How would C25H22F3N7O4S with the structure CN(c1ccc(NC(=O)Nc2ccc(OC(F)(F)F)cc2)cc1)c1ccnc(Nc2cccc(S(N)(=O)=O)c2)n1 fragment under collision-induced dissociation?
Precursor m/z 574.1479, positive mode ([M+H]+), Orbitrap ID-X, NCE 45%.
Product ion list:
|Ion m/z|RA|ion|
|---:|---:|---:|
|170.0712|121|C10H8N3+|
|273.1137|65|C17H13N4+|
|290.1406|377||
|299.0930|49||
|316.1195|999||
|371.1288|174||
|397.1081|691||
|493.1588|131|C25H20F3N6O2+|
